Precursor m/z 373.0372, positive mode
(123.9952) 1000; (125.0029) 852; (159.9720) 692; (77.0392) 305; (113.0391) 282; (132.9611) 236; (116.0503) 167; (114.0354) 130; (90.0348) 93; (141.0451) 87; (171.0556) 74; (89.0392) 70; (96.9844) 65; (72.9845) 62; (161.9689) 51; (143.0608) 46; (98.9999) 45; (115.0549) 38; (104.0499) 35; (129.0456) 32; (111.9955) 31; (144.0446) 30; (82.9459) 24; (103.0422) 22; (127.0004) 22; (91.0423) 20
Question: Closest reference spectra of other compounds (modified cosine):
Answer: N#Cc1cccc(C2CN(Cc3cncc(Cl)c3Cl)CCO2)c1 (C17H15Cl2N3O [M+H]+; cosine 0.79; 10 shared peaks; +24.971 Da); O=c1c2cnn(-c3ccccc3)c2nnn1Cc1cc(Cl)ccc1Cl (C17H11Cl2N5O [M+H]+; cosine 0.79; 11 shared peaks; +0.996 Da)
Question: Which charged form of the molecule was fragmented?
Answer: [M+H]+
Question: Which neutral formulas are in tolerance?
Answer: C16H10Cl2N6O (+1.6 ppm), C9H15Cl2N6O4P (+8.0 ppm), C10H14ClF5N2O3S (-9.3 ppm); 185 CHNOPSFCl formulas within 10 ppm
Question: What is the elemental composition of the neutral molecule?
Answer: C16H10Cl2N6O
Question: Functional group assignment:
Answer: benzene ring, pyridine, pyrazole, aryl chloride
Question: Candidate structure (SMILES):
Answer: O=c1c2cnn(-c3ccccc3)c2nnn1Cc1ncc(Cl)cc1Cl
Question: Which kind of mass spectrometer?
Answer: Bruker timsTOF Pro 2
Question: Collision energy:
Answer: 60 eV
Question: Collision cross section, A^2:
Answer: 183.8
